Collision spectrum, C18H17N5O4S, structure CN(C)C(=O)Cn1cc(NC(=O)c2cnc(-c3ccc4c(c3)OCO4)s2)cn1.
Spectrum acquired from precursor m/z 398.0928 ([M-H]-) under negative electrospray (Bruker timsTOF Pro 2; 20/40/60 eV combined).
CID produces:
strong (>30%): 398.0929 [C18H16N5O4S-] 204.0125 [C10H6NO2S-] 193.0730 [C8H9N4O2-]
medium (5-30%): 148.0150 [C6H2N3O2-] 120.0205 [C5H2N3O-]
weak (<5%): 92.0248 [C4H2N3-]
